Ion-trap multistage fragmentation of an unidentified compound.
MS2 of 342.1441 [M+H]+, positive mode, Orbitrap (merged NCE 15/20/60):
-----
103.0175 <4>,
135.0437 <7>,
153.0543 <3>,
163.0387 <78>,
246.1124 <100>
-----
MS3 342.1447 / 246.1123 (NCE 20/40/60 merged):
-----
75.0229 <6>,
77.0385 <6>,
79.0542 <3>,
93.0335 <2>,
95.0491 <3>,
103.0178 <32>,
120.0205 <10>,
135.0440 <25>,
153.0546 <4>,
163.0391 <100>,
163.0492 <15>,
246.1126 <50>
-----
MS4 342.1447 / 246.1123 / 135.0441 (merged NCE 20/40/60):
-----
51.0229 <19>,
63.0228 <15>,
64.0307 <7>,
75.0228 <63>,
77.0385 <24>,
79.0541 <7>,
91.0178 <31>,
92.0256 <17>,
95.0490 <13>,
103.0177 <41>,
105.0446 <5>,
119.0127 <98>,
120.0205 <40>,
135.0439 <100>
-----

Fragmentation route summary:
C18H20N3O4+, minus C4H4N2O gives C14H16NO3+, minus C6H9NO gives C8H7O2+
- Give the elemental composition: C18H19N3O4
- SMILES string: C1C(Oc2ncccn2)CCCN1C(=O)c1ccc(C(=O)OC)cc1
